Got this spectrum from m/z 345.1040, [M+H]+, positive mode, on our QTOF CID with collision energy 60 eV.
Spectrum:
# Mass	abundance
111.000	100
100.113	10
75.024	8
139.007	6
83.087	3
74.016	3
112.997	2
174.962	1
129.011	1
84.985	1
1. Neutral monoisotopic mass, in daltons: 344.0961
2. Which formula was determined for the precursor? C15H22ClN2O3S+
3. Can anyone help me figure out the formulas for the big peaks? 100.113 C6H14N+, 75.024 C6H3+
4. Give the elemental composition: C15H21ClN2O3S
5. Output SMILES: CC(NS(=O)(=O)c1ccc(Cl)cc1)C(=O)NC1(C(C)C)CC1
